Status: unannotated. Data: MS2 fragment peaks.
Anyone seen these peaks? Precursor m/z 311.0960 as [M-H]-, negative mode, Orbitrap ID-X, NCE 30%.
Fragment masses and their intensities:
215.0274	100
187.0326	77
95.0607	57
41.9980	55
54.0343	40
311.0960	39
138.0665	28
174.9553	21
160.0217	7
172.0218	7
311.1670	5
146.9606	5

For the [M-H]- case the neutral comes to 311.0960 + 1.0073 = 312.1033 Da.
formula_candidates=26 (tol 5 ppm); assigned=C16H16N4OS; error=-3.9 ppm; rdbe=11
Key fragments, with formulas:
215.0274 C11H7N2OS-, loss of C5H8N2
187.0326 C10H7N2S-, loss of C6H8N2O
172.0218 C10H6NS-, loss of C6H9N3O
160.0217 C9H6NS-, loss of C7H9N3O
138.0665 C6H8N3O-, loss of C10H7NS
95.0607 C5H7N2-, loss of C11H8N2OS
41.9980 CNO-, loss of C15H15N3S; cyanate
Each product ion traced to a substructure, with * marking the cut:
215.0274 *C(=O)NCc1cccnc1-c1ccsc1
187.0326 *NCc1cccnc1-c1ccsc1
172.0218 *Cc1cccnc1-c1ccsc1
160.0217 *c1cccnc1-c1ccsc1
These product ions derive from Cc1cc(C(=O)NCc2cccnc2-c2ccsc2)n(C)n1, molecular formula C16H16N4OS.
